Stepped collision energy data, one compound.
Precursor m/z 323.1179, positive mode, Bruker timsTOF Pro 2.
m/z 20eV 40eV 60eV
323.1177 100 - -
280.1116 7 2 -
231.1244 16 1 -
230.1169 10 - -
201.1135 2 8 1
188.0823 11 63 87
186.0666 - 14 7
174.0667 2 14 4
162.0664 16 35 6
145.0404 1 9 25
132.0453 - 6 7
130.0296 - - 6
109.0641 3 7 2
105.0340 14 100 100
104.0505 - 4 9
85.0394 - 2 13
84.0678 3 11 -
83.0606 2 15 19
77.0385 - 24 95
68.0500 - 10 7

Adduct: [M+H]+
Fragments: 231.1244 C12H15N4O+; 188.0823 C10H10N3O+; 186.0666 C10H8N3O+; 174.0667 C9H8N3O+; 162.0664 C8H8N3O+; 145.0404 C8H5N2O+; 84.0678 C4H8N2+; 83.0606 C4H7N2+
Formula: C14H18N4O3S
Smiles: CCS(=O)(=O)N1CCN(c2noc(-c3ccccc3)n2)CC1
